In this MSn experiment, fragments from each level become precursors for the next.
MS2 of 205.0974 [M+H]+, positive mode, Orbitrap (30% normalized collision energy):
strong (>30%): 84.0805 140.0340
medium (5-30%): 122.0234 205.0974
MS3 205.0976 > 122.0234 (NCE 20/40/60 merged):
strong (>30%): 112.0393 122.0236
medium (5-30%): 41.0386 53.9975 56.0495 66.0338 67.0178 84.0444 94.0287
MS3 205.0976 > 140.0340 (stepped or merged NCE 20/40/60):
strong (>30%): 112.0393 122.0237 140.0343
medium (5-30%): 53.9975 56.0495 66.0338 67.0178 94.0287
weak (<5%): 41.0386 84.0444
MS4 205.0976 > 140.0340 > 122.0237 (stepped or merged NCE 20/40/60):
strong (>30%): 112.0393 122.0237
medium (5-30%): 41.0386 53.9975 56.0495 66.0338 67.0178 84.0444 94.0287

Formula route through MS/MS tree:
C11H13N2O2+ -(C5H9N)-> C6H4NO2+
Q: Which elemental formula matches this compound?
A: C11H12N2O2
Q: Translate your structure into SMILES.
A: O=C1c2cccnc2OCC2CCCN12
